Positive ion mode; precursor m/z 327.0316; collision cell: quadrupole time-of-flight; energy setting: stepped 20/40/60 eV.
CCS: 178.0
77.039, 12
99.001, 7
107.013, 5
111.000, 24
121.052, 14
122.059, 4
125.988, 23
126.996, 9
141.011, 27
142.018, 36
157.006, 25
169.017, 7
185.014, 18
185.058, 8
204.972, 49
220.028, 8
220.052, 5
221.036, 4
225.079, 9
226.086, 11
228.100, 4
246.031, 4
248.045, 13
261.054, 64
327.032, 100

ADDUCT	[M+H]+
FORMULA	C12H11ClN4O3S
FRAGMENTS	246.031 C11H8N3O2S+; 204.972 C7H6ClO3S+; 185.014 C5H5N4O2S+; 121.052 C5H5N4+; 77.039 C6H5+
SMILES	COc1ccc(S(=O)(=O)Nc2[nH]nc(C)c2C#N)cc1Cl
